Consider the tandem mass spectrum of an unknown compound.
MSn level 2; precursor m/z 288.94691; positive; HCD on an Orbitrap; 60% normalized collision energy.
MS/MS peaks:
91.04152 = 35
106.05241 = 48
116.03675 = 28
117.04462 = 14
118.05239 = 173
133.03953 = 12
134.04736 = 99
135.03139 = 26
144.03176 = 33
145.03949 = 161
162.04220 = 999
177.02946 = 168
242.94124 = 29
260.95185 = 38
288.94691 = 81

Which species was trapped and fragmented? [M+H]+. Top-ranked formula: C8H5IN2O2. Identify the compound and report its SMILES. c1nc2c(I)c[nH]c2cc1C(=O)O.
